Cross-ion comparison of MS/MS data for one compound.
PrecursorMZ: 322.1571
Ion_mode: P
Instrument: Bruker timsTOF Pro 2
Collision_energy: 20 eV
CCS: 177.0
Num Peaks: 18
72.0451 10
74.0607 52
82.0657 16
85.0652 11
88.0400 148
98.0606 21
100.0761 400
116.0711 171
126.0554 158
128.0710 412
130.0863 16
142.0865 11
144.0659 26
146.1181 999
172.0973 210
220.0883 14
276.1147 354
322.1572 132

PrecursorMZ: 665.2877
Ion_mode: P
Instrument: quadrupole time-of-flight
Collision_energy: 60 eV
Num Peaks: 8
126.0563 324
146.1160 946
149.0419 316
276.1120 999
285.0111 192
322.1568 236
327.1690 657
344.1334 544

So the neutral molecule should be 321.1498 from 322.1571 as [M+H]+, 321.1492 from 665.2877 as [2M+Na]+.
Identify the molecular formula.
C16H20FN3O3
Assign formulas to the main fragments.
from the [M+H]+ precursor, 276.1147 C14H15FN3O2+; 172.0973 C8H14NO3+; 146.1181 C7H16NO2+; 128.0710 C6H10NO2+; 100.0761 C5H10NO+
Molecular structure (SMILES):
CCOCC1CN(C(=O)NCc2ccc(C#N)c(F)c2)CCO1
Best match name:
N-[(4-cyano-3-fluorophenyl)methyl]-2-(ethoxymethyl)morpholine-4-carboxamide
